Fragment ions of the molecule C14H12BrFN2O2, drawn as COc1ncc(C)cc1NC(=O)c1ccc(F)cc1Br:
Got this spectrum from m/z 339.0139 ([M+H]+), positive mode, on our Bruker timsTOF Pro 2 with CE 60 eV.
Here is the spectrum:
pic 94.022 / 26 C6H3F+ | pic 112.032 / 5 | pic 152.933 / 4 C6H2Br+ | pic 172.940 / 100 C6H3BrF+ | pic 200.935 / 72 C7H3BrFO+ | pic 200.946 / 24 | pic 202.937 / 7
